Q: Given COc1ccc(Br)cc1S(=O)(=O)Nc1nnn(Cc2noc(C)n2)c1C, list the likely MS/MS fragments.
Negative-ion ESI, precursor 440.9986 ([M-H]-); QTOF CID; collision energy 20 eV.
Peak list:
154.951 ... 10; 184.960 ... 33; 248.924 ... 100; 441.001 ... 2
